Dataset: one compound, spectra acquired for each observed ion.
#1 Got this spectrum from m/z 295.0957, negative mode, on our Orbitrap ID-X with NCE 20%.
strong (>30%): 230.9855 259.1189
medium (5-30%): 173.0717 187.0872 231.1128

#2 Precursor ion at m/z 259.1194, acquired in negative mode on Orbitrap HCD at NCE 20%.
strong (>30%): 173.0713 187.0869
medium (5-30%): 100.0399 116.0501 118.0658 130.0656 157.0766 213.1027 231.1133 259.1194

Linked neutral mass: 260.1263 from 295.0957 as [M+Cl]-; 260.1267 from 259.1194 as [M-H]-
1. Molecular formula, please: C13H16N4O2
2. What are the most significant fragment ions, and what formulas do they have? from the [M+Cl]- precursor, 259.1189 C13H15N4O2-
3. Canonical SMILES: c1c(-c2ccccc2)nnn1CC(=O)NCC(C)O
